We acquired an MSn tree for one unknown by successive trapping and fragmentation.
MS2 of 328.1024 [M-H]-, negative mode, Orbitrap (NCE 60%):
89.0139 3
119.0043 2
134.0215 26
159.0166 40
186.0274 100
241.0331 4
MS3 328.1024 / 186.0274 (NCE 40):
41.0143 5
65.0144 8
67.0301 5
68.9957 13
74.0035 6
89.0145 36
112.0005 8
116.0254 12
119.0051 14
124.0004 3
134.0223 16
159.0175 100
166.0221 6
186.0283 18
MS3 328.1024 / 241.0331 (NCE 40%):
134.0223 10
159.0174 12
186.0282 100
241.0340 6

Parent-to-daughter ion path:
C13H13F3N5O2-, minus C6H10N2O2 gives C7H3F3N3-
Formula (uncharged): C13H14F3N5O2. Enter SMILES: N(Cc1nnc2cc(C(F)(F)F)ccn12)C(=O)N1CCOCC1.
